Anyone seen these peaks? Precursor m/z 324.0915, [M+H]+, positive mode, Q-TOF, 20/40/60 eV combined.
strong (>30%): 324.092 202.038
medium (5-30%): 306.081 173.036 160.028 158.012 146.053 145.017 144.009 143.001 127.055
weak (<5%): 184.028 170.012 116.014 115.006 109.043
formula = C15H15ClFN3O2
fragments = 306.081 C15H14ClFN3O+, 202.038 C7H9ClN3O2+, 146.053 C10H7F+
smiles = COc1ncc(Cl)c(N2CC(O)CC2c2cccc(F)c2)n1
